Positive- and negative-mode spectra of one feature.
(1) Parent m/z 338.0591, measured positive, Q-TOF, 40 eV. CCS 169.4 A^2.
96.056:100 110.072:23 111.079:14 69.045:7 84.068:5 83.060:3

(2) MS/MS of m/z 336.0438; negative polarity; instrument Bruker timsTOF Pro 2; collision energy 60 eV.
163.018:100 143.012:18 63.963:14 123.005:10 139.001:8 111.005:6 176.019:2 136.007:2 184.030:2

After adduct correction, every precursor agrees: 337.0518 from 338.0591 as [M+H]+; 337.0511 from 336.0438 as [M-H]-.
1. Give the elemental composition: C12H11F4N3O2S
2. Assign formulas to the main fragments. from the [M+H]+ precursor, 110.072 C5H8N3+; 96.056 C4H6N3+; 83.060 C4H7N2+; 69.045 C3H5N2+
3. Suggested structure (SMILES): CCn1cc(NS(=O)(=O)c2ccc(F)cc2C(F)(F)F)cn1
4. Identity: N-(1-ethyl-1H-pyrazol-4-yl)-4-fluoro-2-(trifluoromethyl)benzene-1-sulfonamide
